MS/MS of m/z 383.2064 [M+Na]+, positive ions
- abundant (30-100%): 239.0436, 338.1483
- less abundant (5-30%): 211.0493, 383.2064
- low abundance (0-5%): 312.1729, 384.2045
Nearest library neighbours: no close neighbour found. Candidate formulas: C19H28N4O3 (+2.9 ppm), C13H30F2N4O5 (-3.5 ppm), C15H32F3N2O2P (+5.1 ppm), C14H26F2N8O (-7.2 ppm), C17H27F3N4O (+9.7 ppm); 28 CHNOPSFCl formulas within 10 ppm. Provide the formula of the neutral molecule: C19H28N4O3. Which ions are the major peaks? 338.1483 C17H21N3NaO3+; 239.0436 C11H8N2NaO3+. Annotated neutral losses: C2H7N (dimethylamine or ethylamine) to 338.1483. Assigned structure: CCNC(=O)NC(=O)CNC(C(=O)N1CCC(C)CC1)c1ccccc1. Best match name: 3-ethyl-1-(2-{[2-(4-methylpiperidin-1-yl)-2-oxo-1-phenylethyl]amino}acetyl)urea. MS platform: Bruker timsTOF Pro 2. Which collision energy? 20 eV. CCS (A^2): 200.0.
